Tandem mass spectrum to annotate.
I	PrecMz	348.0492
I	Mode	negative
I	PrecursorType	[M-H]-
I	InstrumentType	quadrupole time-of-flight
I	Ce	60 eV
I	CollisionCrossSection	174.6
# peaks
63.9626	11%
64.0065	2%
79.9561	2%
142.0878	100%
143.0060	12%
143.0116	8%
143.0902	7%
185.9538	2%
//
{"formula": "C14H17ClFNO4S", "smiles": "CC1CN(S(=O)(=O)Cc2c(F)cccc2Cl)CCC1C(=O)O"}
